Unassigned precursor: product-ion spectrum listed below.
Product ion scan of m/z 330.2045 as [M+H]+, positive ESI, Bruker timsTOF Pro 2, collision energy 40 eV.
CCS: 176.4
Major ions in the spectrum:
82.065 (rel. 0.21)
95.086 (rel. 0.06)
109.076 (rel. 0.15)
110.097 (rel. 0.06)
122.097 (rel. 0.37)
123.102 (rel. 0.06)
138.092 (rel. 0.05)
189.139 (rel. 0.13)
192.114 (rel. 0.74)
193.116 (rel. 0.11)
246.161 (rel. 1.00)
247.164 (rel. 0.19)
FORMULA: C16H23N7O
GROUPS: tertiary amine; pyrrolidine
SMILES: Cn1nnnc1CN1CC2CCCC2(c2nc(CC3CC3)no2)C1
